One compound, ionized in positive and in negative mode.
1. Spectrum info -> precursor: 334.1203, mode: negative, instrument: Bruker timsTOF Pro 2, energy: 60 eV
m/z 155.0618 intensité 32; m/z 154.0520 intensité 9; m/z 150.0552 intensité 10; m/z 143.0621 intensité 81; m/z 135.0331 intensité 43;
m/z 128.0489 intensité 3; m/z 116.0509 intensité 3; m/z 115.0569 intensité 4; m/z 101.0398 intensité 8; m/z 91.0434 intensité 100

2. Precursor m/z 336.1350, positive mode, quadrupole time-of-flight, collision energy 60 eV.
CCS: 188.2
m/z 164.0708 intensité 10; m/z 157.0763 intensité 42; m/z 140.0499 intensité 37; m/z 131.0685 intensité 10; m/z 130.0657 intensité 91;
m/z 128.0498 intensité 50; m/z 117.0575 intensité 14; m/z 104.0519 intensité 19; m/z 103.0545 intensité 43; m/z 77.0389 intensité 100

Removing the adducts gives 335.1276 from 334.1203 as [M-H]-, 335.1277 from 336.1350 as [M+H]+.
Provide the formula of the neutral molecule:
C19H17N3O3
What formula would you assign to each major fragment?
from the [M-H]- precursor, 155.0618 C10H7N2-, 150.0552 C8H8NO2-, 143.0621 C9H7N2-, 135.0331 C7H5NO2-, 91.0434 C6H5N-
What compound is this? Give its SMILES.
COC(=O)c1ccc(NC(=O)Cn2cc(-c3ccccc3)cn2)cc1
Compound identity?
methyl 4-[2-(4-phenyl-1H-pyrazol-1-yl)acetamido]benzoate
